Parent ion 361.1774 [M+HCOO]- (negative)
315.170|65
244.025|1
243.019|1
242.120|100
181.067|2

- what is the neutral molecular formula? C18H24N2O3
- MS2 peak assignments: 315.170 C18H23N2O3-, 242.120 C15H16NO2-
- Common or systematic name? 2-[1-(2,3-dihydro-1H-indene-5-carbonyl)-3-hydroxypiperidin-3-yl]-N-methylacetamide
- Predicted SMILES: CNC(=O)CC1(O)CCCN(C(=O)c2ccc3c(c2)CCC3)C1
- Which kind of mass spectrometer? Bruker timsTOF Pro 2
- CE: 20/40/60 eV combined
- Collision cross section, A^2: 186.6
